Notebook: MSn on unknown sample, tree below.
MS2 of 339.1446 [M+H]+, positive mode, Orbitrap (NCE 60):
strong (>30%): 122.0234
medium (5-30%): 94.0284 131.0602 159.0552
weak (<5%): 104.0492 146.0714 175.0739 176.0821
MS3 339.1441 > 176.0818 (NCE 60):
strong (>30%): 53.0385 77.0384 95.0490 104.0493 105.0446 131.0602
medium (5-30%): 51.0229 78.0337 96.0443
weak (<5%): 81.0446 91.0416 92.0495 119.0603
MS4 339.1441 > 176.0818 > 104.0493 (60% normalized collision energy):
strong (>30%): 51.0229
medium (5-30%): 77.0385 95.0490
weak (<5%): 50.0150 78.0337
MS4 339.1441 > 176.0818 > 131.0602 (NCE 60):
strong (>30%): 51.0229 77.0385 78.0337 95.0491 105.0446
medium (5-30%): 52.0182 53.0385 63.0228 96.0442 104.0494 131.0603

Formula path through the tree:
C18H19N4O3+ -(C9H9NO2)-> C9H10N3O+ -(C2H4N2O)-> C7H6N+
C18H19N4O3+ -(C9H9NO2)-> C9H10N3O+ -(CH3NO)-> C8H7N2+
Q: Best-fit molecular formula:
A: C18H18N4O3
Q: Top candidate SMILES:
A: CC(C)Oc1ccc(C(=O)NCc2nccnc2-c2ccco2)cn1
